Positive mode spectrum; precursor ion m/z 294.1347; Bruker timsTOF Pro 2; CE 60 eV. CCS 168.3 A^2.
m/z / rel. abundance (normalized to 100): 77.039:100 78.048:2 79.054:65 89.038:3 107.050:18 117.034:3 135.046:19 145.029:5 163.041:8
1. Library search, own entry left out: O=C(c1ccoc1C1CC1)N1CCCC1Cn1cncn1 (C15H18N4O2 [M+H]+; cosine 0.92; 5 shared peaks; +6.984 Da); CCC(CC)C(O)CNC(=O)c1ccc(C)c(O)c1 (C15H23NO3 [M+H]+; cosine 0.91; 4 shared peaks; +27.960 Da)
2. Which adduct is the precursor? [M+H]+
3. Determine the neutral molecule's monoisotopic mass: 293.1263
4. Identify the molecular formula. C15H19NO5
5. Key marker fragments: 77.039 = phenyl
6. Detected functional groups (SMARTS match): carboxylic acid, amide, alcohol, benzene ring
7. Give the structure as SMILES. Cc1c(C(=O)O)cccc1C(=O)NCC1(CO)CCOC1
